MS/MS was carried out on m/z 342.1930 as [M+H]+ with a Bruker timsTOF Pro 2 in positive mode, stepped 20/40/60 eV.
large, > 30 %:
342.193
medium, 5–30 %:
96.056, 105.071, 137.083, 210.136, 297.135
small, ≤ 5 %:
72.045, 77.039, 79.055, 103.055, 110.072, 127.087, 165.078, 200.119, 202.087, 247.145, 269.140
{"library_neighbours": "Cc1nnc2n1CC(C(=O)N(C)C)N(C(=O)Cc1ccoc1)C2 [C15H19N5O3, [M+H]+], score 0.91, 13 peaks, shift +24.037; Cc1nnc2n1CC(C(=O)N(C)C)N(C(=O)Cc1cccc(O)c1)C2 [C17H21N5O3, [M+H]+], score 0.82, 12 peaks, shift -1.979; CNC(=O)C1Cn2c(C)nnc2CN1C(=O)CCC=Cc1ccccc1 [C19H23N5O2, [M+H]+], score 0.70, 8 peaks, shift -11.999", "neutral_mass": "341.1852", "candidate_formulas": "C15H32FNO2S2 (-0.4 ppm), C18H23N5O2 (+1.6 ppm), C14H31NO6S (-4.4 ppm); 32 CHNOPSFCl formulas within 10 ppm", "formula": "C18H23N5O2", "smiles": "Cc1ccccc1CC(=O)N1Cc2nnc(C)n2CC1C(=O)N(C)C", "name": "N,N,3-trimethyl-7-[2-(2-methylphenyl)acetyl]-5H,6H,7H,8H-[1,2,4]triazolo[4,3-a]pyrazine-6-carboxamide"}
